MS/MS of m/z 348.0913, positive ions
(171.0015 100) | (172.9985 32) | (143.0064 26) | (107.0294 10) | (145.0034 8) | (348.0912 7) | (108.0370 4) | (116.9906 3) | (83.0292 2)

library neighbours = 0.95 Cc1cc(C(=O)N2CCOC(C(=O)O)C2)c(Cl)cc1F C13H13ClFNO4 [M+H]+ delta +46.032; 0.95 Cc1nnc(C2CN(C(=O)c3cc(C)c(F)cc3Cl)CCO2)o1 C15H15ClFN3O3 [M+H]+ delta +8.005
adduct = [M+H]+
neutral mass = 347.0837
formula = C17H15ClFN3O2
fragments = 171.0015 C8H5ClFO+; 143.0064 C7H5ClF+; 107.0294 C7H4F+
rdbe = 11
smiles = c1cc(C(=O)Nc2[nH]nc(-c3ccc(C)o3)c2C)c(F)c(Cl)c1C
instrument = Bruker timsTOF Pro 2
collision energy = stepped 20/40/60 eV
ccs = 175.5
